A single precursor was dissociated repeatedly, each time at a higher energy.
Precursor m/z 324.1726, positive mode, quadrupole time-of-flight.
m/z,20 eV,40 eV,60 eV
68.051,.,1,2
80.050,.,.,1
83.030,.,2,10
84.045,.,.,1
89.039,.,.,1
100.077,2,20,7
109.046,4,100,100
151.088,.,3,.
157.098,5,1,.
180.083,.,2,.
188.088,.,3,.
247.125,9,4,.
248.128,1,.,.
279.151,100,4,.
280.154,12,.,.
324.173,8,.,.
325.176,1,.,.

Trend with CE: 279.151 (C15H20FN2O2+) dominant early, 109.046 (C7H6F+) dominant late.
- Which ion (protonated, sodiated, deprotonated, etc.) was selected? [M+H]+
- What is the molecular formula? C16H22FN3O3
- Inferred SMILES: COC1CC(C(N)=O)N(CC(=O)N(C)Cc2ccc(F)cc2)C1
- Proposed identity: (2S,4S)-1-({[(4-fluorophenyl)methyl](methyl)carbamoyl}methyl)-4-methoxypyrrolidine-2-carboxamide
